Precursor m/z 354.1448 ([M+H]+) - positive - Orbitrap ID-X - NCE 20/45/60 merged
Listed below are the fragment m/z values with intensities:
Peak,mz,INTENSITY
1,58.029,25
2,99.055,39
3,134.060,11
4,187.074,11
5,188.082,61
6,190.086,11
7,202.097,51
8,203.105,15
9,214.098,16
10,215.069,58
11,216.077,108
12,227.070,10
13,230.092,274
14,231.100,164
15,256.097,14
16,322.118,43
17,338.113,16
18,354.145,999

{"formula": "C19H19N3O4", "fragments": "322.118 C18H16N3O3+, 230.092 C12H12N3O2+, 216.077 C11H10N3O2+, 215.069 C11H9N3O2+, 202.097 C11H12N3O+, 188.082 C10H10N3O+", "neutral_losses": "CH4O (methanol) to 322.118", "class": "Organoheterocyclic compounds > Diazines > Pyrimidines and pyrimidine derivatives", "smiles": "c1(OC)ccc(-c2nc(N)nc(C)c2Oc2cccc(OC)c2)c(O)c1"}
